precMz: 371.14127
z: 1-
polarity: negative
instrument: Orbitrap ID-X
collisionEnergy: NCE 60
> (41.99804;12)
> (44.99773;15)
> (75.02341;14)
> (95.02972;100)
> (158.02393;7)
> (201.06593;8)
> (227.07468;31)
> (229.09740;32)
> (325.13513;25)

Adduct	[M+HCOO]-
Formula	C19H19FN2O2
Precursor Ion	C20H20FN2O4-
Groups	amide, benzene ring, pyrrolidine, aryl fluoride
Smiles	C(=O)(Nc1ccc(CC(=O)N2CCCC2)cc1)c1cccc(F)c1
